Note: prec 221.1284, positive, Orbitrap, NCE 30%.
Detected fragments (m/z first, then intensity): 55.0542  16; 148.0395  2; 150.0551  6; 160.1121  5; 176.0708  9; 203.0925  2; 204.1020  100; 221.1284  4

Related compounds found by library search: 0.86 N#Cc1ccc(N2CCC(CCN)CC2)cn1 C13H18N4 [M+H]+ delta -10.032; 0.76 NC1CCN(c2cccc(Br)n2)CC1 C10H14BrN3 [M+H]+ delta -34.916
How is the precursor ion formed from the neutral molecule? [M+H]+
Give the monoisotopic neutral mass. 220.1212
Candidate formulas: C12H16N2O2 (-0.2 ppm), C7H17ClN6 (+3.6 ppm)
Predicted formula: C12H16N2O2
Fragment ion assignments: 204.1020 C12H14NO2+; 176.0708 C10H10NO2+; 160.1121 C11H14N+; 150.0551 C8H8NO2+; 55.0542 C4H7+
Predicted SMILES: NC1CCN(c2ccc(C(=O)O)cc2)CC1
